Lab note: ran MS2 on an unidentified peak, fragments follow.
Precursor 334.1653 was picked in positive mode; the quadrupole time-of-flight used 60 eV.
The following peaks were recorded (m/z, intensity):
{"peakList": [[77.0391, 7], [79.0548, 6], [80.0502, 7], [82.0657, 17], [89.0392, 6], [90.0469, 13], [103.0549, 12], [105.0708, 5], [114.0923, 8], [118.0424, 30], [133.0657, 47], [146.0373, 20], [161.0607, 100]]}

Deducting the [M+H]+ adduct from the precursor gives 334.1653 - 1.0073 = 333.1580 Da.
Taking C18H23NO5 from the 39 candidates at 10 ppm (+1.2 ppm error, RDBE 8).
Fragment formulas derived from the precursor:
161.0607 C10H9O2+, loss of C8H15NO3
146.0373 C9H6O2+, loss of C9H18NO3
133.0657 C9H9O+, loss of C9H15NO4
118.0424 C8H6O+, loss of C10H18NO4
114.0923 C6H12NO+, loss of C12H12O4
103.0549 C8H7+, loss of C10H17NO5
90.0469 C7H6+, loss of C11H18NO5
82.0657 C5H8N+, loss of C13H16O5
80.0502 C5H6N+, loss of C13H18O5
Annotation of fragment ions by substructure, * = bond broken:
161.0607 *Cc1coc2cc(OC)ccc12
146.0373 *c1coc2cc(OC)ccc12
133.0657 *Cc1coc2cc(*)ccc12
118.0424 *c1ccc2c(*)coc2c1
Name: 2-(6-methoxy-1-benzofuran-3-yl)-1-[(2S,4S)-4-methoxy-2-(methoxymethyl)pyrrolidin-1-yl]ethan-1-one; Formula: C18H23NO5; SMILES: O(C)C1CC(COC)N(C(=O)Cc2coc3cc(OC)ccc23)C1
